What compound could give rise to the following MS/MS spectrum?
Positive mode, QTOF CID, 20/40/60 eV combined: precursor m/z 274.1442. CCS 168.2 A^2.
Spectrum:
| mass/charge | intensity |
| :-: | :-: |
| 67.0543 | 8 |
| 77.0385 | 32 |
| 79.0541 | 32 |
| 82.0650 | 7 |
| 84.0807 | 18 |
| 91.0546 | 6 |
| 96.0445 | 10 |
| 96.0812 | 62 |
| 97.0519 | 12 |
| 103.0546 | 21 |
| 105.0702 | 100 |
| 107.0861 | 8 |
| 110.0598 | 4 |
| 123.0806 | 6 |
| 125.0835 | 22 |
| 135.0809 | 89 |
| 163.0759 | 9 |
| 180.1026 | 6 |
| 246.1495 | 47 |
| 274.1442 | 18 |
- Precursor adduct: [M+H-H2O]+
- What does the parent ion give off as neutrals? CO (carbon monoxide) to 246.1495
- Anything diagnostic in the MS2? 77.0385 = phenyl
- Proposed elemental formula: C16H21NO4
- Rings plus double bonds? 7
- Predicted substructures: carboxylic acid; amide; benzene ring
- SMILES: Cc1ccc(C)c(OCC(=O)NCC2(C(=O)O)CCC2)c1
